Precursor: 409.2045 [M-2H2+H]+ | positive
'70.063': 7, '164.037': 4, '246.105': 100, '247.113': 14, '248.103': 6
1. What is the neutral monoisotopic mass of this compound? 412.2297
2. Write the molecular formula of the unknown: C23H32N4OS
3. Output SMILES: O=C(CN1CCN(Cc2nc3ccccc3s2)CC1)N1CCCC2CCCCC21
4. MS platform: Bruker timsTOF Pro 2
5. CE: 20 eV
6. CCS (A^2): 204.7
